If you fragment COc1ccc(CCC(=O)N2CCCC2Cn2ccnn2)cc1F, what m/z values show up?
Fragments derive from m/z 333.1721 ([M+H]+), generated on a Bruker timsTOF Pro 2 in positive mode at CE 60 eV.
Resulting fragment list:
{77.039, 0.12}; {84.081, 0.05}; {91.055, 0.02}; {96.037, 0.04}; {105.034, 0.11}; {109.045, 0.04}; {124.032, 0.03}; {139.056, 1.00}
Collision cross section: 169.0
